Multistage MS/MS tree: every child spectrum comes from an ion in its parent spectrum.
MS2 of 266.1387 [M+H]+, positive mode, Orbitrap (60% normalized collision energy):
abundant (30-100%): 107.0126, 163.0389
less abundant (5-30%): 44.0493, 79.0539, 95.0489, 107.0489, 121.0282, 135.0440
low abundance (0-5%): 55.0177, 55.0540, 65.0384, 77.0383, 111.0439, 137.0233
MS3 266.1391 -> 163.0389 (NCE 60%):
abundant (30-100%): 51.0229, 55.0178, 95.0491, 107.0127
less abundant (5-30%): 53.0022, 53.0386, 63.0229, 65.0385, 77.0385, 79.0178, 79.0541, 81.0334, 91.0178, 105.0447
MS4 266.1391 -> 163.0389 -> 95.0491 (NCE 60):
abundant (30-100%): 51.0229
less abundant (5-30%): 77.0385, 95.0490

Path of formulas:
C14H20NO4+ -(C5H13NO)-> C9H7O3+ -(C3O2)-> C6H7O+
Question: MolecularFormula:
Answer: C14H19NO4
Question: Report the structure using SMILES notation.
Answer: c1cc2c(c(C(=O)N(C)CCC(C)O)c1)OCCO2
